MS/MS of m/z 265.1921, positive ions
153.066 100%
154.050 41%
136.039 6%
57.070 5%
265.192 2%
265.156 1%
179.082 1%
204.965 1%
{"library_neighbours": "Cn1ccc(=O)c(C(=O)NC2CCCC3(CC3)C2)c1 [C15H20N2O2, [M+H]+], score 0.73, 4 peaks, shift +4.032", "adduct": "[M+H]+", "neutral_mass": "264.1838", "candidate_formulas": "C12H25FN2O3 (-0.4 ppm), C8H24N8S (+1.4 ppm), C13H29O3P (-2.3 ppm), C14H29ClO2 (-3.0 ppm), C15H24N2O2 (+4.0 ppm)", "formula": "C15H24N2O2", "fragments": "153.066 C7H9N2O2+, 136.039 C7H6NO2+, 57.070 C4H9+", "diagnostic_ions": "57.070 = butyl cation", "groups": "amide", "smiles": "CC(C)(C)CC(C)(C)NC(=O)c1ncoc1C1CC1", "instrument": "Orbitrap ID-X", "collision_energy": "NCE 15%"}
